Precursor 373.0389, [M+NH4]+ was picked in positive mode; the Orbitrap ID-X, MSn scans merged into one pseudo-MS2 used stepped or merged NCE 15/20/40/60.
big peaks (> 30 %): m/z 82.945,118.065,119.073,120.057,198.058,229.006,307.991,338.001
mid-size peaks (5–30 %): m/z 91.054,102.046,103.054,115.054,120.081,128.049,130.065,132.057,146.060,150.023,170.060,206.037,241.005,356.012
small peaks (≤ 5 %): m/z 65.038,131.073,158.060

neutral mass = 355.0048
candidate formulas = C12H15Cl2NO5S (+0.8 ppm), C11H13Cl2FN3O3P (-1.4 ppm), C15H9F3NO2PS (+2.0 ppm); 63 CHNOPSFCl formulas within 5 ppm
formula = C12H15Cl2NO5S
precursor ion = C12H19Cl2N2O5S+
diagnostic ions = 91.054 = benzyl/tropylium
class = Benzenoids > Benzene and substituted derivatives > Benzenesulfonyl compounds
smiles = CS(=O)(=O)c1ccc(C(O)C(CO)NC(=O)C(Cl)Cl)cc1
name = thiamphenicol
